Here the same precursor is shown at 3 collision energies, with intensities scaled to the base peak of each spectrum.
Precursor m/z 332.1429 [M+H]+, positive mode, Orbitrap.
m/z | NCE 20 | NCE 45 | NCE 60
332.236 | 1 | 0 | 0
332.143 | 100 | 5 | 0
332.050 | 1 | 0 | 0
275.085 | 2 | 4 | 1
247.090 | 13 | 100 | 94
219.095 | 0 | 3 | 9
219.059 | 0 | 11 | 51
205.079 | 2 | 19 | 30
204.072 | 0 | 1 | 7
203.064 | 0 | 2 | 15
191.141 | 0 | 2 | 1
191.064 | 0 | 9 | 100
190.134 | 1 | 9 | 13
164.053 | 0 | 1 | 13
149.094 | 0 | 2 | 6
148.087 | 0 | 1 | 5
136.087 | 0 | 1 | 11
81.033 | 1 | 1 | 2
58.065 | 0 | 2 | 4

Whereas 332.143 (C17H22N3O2S+) is the most intense fragment under gentle conditions, 191.064 (C10H11N2S+) prevails under harsh ones.
Propose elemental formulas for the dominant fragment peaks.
247.090 C13H15N2OS+; 219.059 C11H11N2OS+; 205.079 C11H13N2S+; 203.064 C11H11N2S+; 191.064 C10H11N2S+; 164.053 C9H10NS+
What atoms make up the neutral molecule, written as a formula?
C17H21N3O2S
Write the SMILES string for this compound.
CCc1cccc2sc(N3CCOC(C(=O)NC4CC4)C3)nc12
